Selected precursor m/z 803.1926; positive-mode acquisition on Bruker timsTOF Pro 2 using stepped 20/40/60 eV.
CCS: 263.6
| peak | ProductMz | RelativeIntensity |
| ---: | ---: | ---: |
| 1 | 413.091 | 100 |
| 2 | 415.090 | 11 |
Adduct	[2M+Na]+
Formula	C20H17F3N2OS
Rdbe	12
